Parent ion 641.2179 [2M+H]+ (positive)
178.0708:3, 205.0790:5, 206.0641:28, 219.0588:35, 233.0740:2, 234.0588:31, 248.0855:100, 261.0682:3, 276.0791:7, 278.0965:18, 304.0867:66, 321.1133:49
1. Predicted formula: C13H16N6O2S
2. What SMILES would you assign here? c1nnnn1CC(=O)Nc1sc2c(c1C(N)=O)CCC(C)C2
3. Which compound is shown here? 6-methyl-2-[2-(1H-1,2,3,4-tetrazol-1-yl)acetamido]-4,5,6,7-tetrahydro-1-benzothiophene-3-carboxamide
4. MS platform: Bruker timsTOF Pro 2
5. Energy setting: stepped 20/40/60 eV
6. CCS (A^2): 255.9
